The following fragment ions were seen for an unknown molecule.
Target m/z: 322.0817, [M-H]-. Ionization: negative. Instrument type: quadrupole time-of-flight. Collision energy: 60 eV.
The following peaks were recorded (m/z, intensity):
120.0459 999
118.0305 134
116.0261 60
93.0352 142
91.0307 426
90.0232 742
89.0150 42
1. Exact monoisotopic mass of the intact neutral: 323.0882
2. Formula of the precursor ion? C15H11F3N3O2-
3. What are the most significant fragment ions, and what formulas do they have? 120.0459 C7H6NO-; 91.0307 C5H3N2-; 89.0150 C5HN2-
4. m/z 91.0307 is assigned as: C5H3N2-
5. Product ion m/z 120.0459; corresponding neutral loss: C8H5F3N2O
6. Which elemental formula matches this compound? C15H12F3N3O2
7. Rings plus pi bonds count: 10
8. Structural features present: amide; nitrile; benzene ring; trifluoromethyl
9. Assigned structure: N#Cc1c[nH]c(C(=O)NCc2ccc(OCC(F)(F)F)cc2)c1
